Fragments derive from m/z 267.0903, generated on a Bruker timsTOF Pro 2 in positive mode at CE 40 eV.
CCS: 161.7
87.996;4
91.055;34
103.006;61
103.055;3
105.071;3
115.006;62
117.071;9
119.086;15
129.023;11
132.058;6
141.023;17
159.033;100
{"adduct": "[M+H]+", "neutral_mass": "266.0822", "formula": "C13H15ClN2O2", "fragments": "159.033 C6H8ClN2O+, 141.023 C6H6ClN2+, 115.006 C4H4ClN2+, 103.006 C3H4ClN2+, 91.055 C7H7+", "groups": "alcohol; benzene ring; pyrazole; aryl chloride", "smiles": "Cc1cccc(OCC(O)Cn2cc(Cl)cn2)c1"}
